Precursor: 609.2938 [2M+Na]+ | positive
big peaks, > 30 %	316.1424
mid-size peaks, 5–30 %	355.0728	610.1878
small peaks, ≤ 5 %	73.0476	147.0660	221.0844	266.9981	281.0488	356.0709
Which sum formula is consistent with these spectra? C18H19N3O. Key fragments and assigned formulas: 316.1424 C18H19N3NaO+. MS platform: Bruker timsTOF Pro 2. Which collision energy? stepped 20/40/60 eV. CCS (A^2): 228.8.
